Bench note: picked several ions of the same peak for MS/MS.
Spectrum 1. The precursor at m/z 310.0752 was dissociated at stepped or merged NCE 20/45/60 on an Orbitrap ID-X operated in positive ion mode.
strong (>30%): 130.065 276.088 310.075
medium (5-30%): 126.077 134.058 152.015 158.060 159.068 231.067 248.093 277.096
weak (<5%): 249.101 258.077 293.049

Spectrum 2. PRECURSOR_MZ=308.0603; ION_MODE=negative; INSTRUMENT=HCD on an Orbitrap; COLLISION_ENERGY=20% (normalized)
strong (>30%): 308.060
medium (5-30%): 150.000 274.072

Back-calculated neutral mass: 309.0679 from 310.0752 as [M+H]+, 309.0676 from 308.0603 as [M-H]-.
1. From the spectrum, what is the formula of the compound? C15H11N5OS
2. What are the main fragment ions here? from the [M-H]- precursor, 150.000 C5H2N4S-
3. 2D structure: Oc1cc(CSc2ncnc3nc[nH]c23)c2ccccc2n1
